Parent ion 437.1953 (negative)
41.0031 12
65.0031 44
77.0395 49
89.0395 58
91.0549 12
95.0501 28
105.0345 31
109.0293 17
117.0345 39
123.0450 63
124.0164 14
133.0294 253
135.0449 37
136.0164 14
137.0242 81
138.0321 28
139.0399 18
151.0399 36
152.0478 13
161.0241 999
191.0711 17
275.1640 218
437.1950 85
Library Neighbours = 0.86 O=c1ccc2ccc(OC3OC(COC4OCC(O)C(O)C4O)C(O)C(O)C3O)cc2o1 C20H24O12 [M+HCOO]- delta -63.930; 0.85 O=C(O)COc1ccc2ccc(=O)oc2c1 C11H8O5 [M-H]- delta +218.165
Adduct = [M-H]-
Candidate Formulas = C25H25F3N4 (-1.3 ppm), C18H34N2O8S (-2.3 ppm), C26H30O6 (-3.8 ppm); 75 CHNOPSFCl formulas within 5 ppm
Formula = C26H30O6
Fragments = 275.1640 C17H23O3-, 161.0241 C9H5O3-, 137.0242 C7H5O3-, 133.0294 C8H5O2-, 123.0450 C7H7O2-, 117.0345 C8H5O-, 89.0395 C7H5-, 77.0395 C6H5-
Np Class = Shikimates and Phenylpropanoids / Flavonoids
Smiles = c1(C2CC(=O)c3c(OC)cc(O)c(CC(CC=C(C)C)C(=C)C)c3O2)ccc(O)cc1O
Name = Kurarinone
Reported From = Sophora flavescens, Megaselia flavescens, Sophora alopecuroides
Instrument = Orbitrap ID-X, MSn scans merged into one pseudo-MS2
Collision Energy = NCE 15/20/40/60 merged
